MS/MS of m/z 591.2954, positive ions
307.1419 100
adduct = [2M+Na]+
formula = C17H20N2O2
instrument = Bruker timsTOF Pro 2
collision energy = 20 eV
ccs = 261.4
